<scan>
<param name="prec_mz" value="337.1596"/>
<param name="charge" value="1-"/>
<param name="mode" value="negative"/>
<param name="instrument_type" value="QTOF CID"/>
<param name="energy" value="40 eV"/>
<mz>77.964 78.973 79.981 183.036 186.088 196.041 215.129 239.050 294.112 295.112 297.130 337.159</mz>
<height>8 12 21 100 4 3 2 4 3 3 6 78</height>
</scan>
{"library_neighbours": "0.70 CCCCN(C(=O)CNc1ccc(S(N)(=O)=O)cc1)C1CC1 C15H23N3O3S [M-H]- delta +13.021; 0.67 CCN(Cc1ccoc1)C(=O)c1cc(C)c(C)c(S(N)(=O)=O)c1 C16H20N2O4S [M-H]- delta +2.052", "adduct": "[M-H]-", "neutral_mass": "338.1664", "formula": "C17H26N2O3S", "smiles": "Cc1cc(C)c(S(N)(=O)=O)cc1C(=O)N(CCC(C)C)C1CC1"}
